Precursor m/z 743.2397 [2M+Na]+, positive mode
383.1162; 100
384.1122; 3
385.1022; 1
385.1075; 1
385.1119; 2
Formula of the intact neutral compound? C17H20N4O3S. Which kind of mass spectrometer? Bruker timsTOF Pro 2. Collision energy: 20 eV. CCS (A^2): 288.1.
